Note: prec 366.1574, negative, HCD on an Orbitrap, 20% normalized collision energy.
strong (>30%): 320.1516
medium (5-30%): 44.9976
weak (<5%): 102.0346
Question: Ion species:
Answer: [M+HCOO]-
Question: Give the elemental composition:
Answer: C18H19N5O
Question: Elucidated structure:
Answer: c1(N2CCC(CNC(=O)c3ccc(C#N)cc3)CC2)ncccn1
